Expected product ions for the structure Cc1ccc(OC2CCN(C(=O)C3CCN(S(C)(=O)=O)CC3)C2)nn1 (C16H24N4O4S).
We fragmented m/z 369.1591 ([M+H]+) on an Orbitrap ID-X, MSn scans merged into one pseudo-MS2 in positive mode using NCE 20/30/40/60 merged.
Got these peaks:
strong (>30%): 70.0649 84.0806 108.0112 111.0551 162.0582 259.1109 369.1584
medium (5-30%): 56.0494 68.0493 82.0650 135.0915 163.0865 180.1130 190.0531
weak (<5%): 78.9847 83.0728
